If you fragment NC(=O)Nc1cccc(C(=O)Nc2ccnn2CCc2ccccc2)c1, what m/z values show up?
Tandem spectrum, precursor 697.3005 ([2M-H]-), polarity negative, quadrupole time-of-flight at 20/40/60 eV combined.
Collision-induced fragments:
strong (>30%): 348.1473 201.0789 305.1414
weak (<5%): 244.0840
Ion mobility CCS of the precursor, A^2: 256.2
